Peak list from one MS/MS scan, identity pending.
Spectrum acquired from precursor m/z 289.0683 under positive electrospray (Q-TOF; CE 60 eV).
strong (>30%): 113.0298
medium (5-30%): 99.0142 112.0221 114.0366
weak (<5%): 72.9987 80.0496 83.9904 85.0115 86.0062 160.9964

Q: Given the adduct [M+H]+, what is the neutral mass? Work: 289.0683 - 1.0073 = 288.0610 Da.
Exam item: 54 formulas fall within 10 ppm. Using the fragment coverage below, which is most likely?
C9H10F2N6OS +1.9 ppm, 100%
C11H16N2O3S2 +2.7 ppm, 100%
C7H15F2N4O2PS -3.9 ppm, 100%
C6H8F4N6O3 +5.6 ppm, 99%
C9H13FN6S2 -5.9 ppm, 100%
C11H16N2O3S2 and C9H13FN6S2 tie on the fragments. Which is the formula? C11H16N2O3S2 (+2.7 ppm, RDBE 5).
Going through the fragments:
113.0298 C5H7NS+, loss of C6H10NO3S
112.0221 C5H6NS+, loss of C6H11NO3S
99.0142 C4H5NS+, loss of C7H12NO3S
Fragment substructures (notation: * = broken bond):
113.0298 *c1cnc(CC)s1
112.0221 *c1cnc(CC)s1
99.0142 *Cc1ncc(*)s1
Formula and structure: C11H16N2O3S2; CCc1ncc(S(=O)(=O)N2CC3(CCOC3)C2)s1
